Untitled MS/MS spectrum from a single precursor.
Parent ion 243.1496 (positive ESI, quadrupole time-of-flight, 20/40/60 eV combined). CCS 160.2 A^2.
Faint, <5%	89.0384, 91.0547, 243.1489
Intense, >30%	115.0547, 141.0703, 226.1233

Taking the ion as [M+H]+, the neutral mass is 243.1496 - 1.0073 = 242.1423 Da.
Of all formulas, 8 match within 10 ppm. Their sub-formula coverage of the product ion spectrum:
C7H20ClFN6 +0.5 ppm, 33%
C15H18N2O +1.7 ppm, 100%
C8H15FN8 +8.1 ppm, 67%
C15H18N2O was retained as the molecular formula: +1.7 ppm, RDBE 8, best fragment agreement.
Consistent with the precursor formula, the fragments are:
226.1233 C15H16NO+, loss of ammonia (H3N)
141.0703 C11H9+, loss of C4H10N2O
Possible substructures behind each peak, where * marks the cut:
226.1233 *CC(C)NC(=O)Cc1cccc2ccccc12
141.0703 *Cc1cccc2ccccc12
Result: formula C15H18N2O, SMILES CC(CN)NC(=O)Cc1cccc2ccccc12
